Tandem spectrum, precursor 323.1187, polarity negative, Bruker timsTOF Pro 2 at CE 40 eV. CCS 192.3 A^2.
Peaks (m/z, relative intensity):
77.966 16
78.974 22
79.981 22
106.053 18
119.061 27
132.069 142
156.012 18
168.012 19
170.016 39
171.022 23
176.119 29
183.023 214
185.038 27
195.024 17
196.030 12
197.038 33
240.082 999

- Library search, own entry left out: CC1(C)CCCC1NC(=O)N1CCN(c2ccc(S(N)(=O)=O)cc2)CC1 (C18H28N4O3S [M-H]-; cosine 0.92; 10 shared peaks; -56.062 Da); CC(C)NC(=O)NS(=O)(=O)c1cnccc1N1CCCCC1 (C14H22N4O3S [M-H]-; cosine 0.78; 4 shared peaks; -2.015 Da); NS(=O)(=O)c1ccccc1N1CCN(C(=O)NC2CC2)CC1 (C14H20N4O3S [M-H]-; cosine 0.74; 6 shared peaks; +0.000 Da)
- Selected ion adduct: [M-H]-
- Which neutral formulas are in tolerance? C14H20N4O3S (+1.1 ppm), C16H21ClF4 (-2.5 ppm), C11H19ClF2N6O (-5.3 ppm), C14H20F4N2S (-7.3 ppm); 49 CHNOPSFCl formulas within 10 ppm
- Provide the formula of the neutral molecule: C14H20N4O3S
- Contained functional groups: aniline nitrogen, sulfonamide, urea, benzene ring, piperazine
- Elucidated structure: NS(=O)(=O)c1ccc(N2CCN(C(=O)NC3CC3)CC2)cc1
- What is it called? N-cyclopropyl-4-(4-sulfamoylphenyl)piperazine-1-carboxamide
